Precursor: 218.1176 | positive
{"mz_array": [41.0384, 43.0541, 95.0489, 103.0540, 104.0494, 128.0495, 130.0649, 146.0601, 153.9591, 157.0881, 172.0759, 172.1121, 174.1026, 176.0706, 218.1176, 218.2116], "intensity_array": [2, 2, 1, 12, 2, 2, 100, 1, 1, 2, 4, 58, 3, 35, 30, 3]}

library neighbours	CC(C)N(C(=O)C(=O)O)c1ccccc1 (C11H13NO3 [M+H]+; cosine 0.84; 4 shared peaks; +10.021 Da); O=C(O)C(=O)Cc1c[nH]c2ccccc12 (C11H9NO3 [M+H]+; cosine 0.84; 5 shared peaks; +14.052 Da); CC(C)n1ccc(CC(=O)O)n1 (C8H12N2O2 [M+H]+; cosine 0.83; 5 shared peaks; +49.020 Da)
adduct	[M+H]+
candidate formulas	C13H15NO2 (+0.2 ppm), C6H15N7S (-3.0 ppm), C8H16ClN5 (+4.1 ppm)
formula	C13H15NO2
class	Organoheterocyclic compounds > Indoles and derivatives
groups	carboxylic acid, benzene ring, indole
smiles	CC(C)n1cc(CC(=O)O)c2ccccc21
instrument	Orbitrap ID-X
collision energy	merged NCE 20/30/60
